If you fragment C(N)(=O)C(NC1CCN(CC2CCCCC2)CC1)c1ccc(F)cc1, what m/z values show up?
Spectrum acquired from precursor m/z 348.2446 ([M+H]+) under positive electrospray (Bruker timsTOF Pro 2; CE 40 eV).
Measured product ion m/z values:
mz=84.081 int=149 = C5H10N+
mz=86.096 int=40 = C5H12N+
mz=95.086 int=47 = C7H11+
mz=97.101 int=71 = C7H13+
mz=98.097 int=784 = C6H12N+
mz=126.128 int=62 = C8H16N+
mz=180.175 int=1000 = C12H22N+
mz=348.245 int=121 = C20H31FN3O+
Ion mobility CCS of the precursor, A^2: 185.3
